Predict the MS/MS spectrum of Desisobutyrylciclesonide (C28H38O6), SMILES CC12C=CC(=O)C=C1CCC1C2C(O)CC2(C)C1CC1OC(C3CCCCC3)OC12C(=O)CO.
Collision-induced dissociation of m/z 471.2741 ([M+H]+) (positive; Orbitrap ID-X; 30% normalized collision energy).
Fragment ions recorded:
147.0804; 999 [C10H11O+]
173.0962; 810 [C12H13O+]
83.0853; 549 [C6H11+]
225.1279; 465 [C16H17O+]
171.0805; 349 [C12H11O+]
95.0853; 327 [C7H11+]
323.1652; 322 [C21H23O3+]
263.1435; 300 [C19H19O+]
277.1596; 284 [C20H21O+]
265.1594; 269 [C19H21O+]
227.1438; 245 [C16H19O+]
305.1541; 231 [C21H21O2+]
